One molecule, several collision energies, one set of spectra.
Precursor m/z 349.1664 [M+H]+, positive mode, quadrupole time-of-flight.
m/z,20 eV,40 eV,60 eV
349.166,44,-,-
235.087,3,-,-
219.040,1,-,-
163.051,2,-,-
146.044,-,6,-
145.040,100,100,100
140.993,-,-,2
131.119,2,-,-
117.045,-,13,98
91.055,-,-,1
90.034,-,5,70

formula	C20H20N4O2
smiles	CN(C(=O)c1cccc2cn[nH]c12)C1CCN(Cc2ccccc2)C1=O
